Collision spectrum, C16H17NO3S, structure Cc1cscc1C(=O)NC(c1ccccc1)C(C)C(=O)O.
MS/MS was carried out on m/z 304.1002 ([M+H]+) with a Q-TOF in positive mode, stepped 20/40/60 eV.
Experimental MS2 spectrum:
m/e: 125.007 142.033 230.064 97.012 107.050 99.028 106.066 79.055
Abund: 999 218 149 131 95 86 65 59
ion: [C6H5OS+] [C6H8NOS+] [C13H12NOS+] [C5H5S+] - [C5H7S+] [C7H8N+] [C6H7+]
CCS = 253.5
